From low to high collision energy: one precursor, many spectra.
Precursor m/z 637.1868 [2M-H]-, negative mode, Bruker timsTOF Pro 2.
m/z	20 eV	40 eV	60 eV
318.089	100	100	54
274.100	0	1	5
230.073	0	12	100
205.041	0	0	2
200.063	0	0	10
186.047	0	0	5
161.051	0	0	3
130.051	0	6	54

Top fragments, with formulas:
130.051 C5H8NO3-
Top-ranked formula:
C15H14FN3O4
Tentative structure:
O=C(O)C1CN(C(=O)c2c[nH]nc2-c2ccc(F)cc2)CCO1
Identify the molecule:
4-[3-(4-fluorophenyl)-1H-pyrazole-4-carbonyl]morpholine-2-carboxylic acid
